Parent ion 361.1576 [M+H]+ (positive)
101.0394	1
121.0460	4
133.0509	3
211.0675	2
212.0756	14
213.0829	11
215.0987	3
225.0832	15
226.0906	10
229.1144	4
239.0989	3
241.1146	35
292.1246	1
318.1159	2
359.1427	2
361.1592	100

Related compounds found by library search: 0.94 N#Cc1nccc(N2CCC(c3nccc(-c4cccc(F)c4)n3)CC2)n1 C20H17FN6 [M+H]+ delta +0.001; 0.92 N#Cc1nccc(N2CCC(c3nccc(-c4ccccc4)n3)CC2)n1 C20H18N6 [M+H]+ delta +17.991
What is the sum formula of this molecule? C20H17FN6
Major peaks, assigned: 241.1146 C15H14FN2+, 225.0832 C14H10FN2+, 212.0756 C13H9FN2+
2D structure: n1c(N2CCC(c3nccc(-c4ccc(F)cc4)n3)CC2)ccnc1C#N
Instrument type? Bruker timsTOF Pro 2
CE: 20/40/60 eV combined
Collision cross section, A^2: 188.6
